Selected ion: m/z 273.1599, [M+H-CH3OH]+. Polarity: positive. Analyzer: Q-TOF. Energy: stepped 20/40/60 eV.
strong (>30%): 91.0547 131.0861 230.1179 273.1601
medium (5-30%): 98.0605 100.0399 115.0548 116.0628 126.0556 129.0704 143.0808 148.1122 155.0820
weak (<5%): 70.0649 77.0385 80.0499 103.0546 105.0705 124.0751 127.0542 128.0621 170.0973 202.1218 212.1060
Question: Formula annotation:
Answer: C17H24N2O3
Question: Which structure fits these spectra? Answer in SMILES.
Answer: COc1ccc(C2(C(=O)NCCNC(C)=O)CCCC2)cc1
